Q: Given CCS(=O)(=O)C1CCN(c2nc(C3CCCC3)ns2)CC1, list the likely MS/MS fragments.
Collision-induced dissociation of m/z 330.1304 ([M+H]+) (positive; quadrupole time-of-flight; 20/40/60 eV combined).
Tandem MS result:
No. & Product m/z & I(rel) & assignment \\
1 & 80.050 & 3 & C5H6N+ \\
2 & 82.065 & 4 & C5H8N+ \\
3 & 109.076 & 4 &  \\
4 & 114.038 & 14 & C5H8NS+ \\
5 & 127.033 & 8 & C5H7N2S+ \\
6 & 128.053 & 6 & C6H10NS+ \\
7 & 141.049 & 11 & C6H9N2S+ \\
8 & 168.071 & 4 &  \\
9 & 181.080 & 7 & C9H13N2S+ \\
10 & 182.075 & 18 & C8H12N3S+ \\
11 & 236.122 & 23 & C12H18N3S+ \\
12 & 330.131 & 100 & C14H24N3O2S2+ \\
Ion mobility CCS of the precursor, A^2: 174.2
